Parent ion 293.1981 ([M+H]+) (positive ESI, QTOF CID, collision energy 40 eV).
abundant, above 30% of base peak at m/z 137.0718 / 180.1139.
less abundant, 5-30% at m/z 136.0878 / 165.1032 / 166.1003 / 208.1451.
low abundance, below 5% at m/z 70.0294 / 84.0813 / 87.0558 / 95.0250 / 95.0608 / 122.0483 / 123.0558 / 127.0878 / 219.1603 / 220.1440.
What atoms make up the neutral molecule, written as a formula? C15H24N4O2. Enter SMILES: CCC1C(=O)NCCN1C(=O)c1cc(C(C)C)nn1CC. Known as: 3-ethyl-4-[1-ethyl-3-(propan-2-yl)-1H-pyrazole-5-carbonyl]piperazin-2-one.
